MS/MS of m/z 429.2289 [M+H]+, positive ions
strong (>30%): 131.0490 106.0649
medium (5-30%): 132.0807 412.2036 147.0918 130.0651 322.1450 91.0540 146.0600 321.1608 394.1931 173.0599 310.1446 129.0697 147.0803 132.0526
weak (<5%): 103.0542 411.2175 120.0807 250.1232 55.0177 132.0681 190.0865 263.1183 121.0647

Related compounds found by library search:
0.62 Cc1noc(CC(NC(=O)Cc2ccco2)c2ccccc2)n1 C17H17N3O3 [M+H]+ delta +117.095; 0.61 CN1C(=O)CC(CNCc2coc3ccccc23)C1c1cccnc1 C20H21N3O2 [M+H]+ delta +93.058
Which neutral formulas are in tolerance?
C26H28N4O2 (+0.9 ppm), C19H34F2O8 (-1.3 ppm), C26H36OS2 (+2.0 ppm), C14H32N6O9 (-3.4 ppm), C19H25FN10O (+4.5 ppm); 56 CHNOPSFCl formulas within 5 ppm
Assigned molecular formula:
C26H28N4O2
Parent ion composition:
C26H29N4O2+
Losses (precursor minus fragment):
H3N (ammonia) to 412.2036
Are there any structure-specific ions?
91.0540 = benzyl/tropylium
Compound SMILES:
Nc1ccccc1NC(=O)c1ccc(CCCC(=O)Nc2ccc(C3CC3N)cc2)cc1
So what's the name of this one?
CORIN
MS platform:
Orbitrap ID-X
Which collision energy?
NCE 15/20/60 merged
